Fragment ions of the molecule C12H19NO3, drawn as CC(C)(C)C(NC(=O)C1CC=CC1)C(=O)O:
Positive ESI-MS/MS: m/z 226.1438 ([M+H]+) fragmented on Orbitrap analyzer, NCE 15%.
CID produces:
|mz|int|annotation|
|---|---|---|
|67.0541|38|C5H7+|
|86.0963|100|C5H12N+|
|95.0491|12|C6H7O+|
|132.1018|38|C6H14NO2+|
|180.1383|97|C11H18NO+|
|208.1332|19|C12H18NO2+|
|226.1437|26|C12H20NO3+|
